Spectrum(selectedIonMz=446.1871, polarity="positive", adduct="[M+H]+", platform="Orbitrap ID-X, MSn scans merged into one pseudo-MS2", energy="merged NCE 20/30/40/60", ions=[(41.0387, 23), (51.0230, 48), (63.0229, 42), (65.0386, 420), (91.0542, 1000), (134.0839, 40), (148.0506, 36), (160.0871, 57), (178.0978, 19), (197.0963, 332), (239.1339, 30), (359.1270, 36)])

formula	C26H24FN3O3
smiles	O=C(O)c1cnc(CN(Cc2ccc(F)cc2)Cc2ccc(OCc3ccccc3)cc2)[nH]1
